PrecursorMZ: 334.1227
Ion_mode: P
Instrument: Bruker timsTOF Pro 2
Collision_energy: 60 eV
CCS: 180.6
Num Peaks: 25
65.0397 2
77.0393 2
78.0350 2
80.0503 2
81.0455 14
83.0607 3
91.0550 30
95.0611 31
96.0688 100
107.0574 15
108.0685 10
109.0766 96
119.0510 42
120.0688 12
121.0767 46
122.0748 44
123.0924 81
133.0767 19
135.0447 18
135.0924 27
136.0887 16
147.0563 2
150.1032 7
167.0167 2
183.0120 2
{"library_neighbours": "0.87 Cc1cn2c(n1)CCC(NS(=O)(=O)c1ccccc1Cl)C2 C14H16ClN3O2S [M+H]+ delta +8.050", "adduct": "[M+H]+", "formula": "C16H19N3O3S", "fragments": "123.0924 C7H11N2+; 121.0767 C7H9N2+; 109.0766 C6H9N2+; 96.0688 C5H8N2+; 95.0611 C5H7N2+", "smiles": "Cc1cn2c(n1)CCC(NS(=O)(=O)c1ccc3c(c1)CCO3)C2"}
